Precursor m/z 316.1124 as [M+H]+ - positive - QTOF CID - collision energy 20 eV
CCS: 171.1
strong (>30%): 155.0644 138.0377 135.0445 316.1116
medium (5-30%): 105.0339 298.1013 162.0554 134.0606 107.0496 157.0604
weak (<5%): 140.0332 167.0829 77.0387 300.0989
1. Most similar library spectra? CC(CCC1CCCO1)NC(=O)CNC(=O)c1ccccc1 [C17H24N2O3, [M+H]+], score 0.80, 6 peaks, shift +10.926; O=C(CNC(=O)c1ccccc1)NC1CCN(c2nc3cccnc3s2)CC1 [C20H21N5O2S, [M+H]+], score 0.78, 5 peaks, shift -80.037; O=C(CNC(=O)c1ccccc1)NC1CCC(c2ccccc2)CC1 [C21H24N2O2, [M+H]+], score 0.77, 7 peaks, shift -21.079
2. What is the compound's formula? C16H17N3O2S
3. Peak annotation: 155.0644 C7H11N2S+, 138.0377 C7H8NS+, 105.0339 C7H5O+
4. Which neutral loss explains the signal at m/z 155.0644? C9H7NO2
5. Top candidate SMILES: O=C(CNC(=O)c1ccccc1)NCc1csc(C2CC2)n1
6. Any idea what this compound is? N-[(2-cyclopropyl-1,3-thiazol-4-yl)methyl]-2-(phenylformamido)acetamide
